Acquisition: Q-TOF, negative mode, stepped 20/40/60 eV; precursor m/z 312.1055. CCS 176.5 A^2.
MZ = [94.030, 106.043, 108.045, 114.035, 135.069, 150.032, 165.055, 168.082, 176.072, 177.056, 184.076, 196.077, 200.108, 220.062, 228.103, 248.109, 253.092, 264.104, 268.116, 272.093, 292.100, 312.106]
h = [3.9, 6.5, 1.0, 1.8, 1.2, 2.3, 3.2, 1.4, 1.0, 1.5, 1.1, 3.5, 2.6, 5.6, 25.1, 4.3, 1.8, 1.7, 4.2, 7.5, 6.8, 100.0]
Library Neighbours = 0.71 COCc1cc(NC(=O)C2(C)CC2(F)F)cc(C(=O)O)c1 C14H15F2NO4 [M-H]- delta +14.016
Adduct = [M-H]-
Neutral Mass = 313.1126
Formula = C15H17F2NO4
Fragments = 292.100 C15H15FNO4-; 272.093 C15H14NO4-; 268.116 C14H16F2NO2-; 248.109 C14H15FNO2-; 228.103 C14H14NO2-; 220.062 C11H10NO4-; 106.043 C7H6O-; 94.030 C5H4NO-
Smiles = C(CNC(=O)C1C(C)C1(F)F)c1ccc(C(=O)O)cc1OC
